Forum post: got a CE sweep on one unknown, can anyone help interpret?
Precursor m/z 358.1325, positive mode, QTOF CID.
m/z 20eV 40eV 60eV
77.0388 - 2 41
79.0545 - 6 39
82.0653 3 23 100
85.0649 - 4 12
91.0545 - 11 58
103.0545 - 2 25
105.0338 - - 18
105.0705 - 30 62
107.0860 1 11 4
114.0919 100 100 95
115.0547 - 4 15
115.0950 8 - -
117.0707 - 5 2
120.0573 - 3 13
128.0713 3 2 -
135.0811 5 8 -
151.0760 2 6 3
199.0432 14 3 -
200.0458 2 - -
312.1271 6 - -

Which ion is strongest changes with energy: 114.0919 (C6H12NO+) at the low end, 82.0653 (C5H8N+) at the high end.
Q: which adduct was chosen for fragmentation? [M+H]+
Composition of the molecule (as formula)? C16H23NO6S
Compound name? 1-(4-methoxy-2,3-dimethylbenzenesulfonyl)-2-(methoxymethyl)pyrrolidine-2-carboxylic acid
SMILES: COCC1(C(=O)O)CCCN1S(=O)(=O)c1ccc(OC)c(C)c1C
